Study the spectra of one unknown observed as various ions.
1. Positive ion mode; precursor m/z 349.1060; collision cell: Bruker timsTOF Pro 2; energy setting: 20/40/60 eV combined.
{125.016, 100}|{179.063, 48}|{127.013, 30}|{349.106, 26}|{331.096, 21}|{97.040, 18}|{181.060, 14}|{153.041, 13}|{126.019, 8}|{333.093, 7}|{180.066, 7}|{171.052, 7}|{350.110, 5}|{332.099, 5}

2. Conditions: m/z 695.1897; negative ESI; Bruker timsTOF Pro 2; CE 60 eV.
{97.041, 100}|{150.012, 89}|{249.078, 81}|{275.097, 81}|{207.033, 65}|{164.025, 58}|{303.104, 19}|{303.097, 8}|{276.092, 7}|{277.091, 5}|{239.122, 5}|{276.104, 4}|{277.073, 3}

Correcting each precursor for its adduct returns 348.0987 from 349.1060 as [M+H]+; 348.0985 from 695.1897 as [2M-H]-.
1. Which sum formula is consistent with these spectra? C16H17ClN4O3
2. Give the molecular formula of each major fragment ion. from the [M+H]+ precursor, 331.096 C16H16ClN4O2+; 179.063 C11H12Cl+; 171.052 C5H7N4O3+; 153.041 C5H5N4O2+; 125.016 C7H6Cl+
3. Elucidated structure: O=C(Cn1cc(C(=O)O)nn1)NC1(c2cccc(Cl)c2)CCCC1
4. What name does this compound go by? 1-({[1-(3-chlorophenyl)cyclopentyl]carbamoyl}methyl)-1H-1,2,3-triazole-4-carboxylic acid
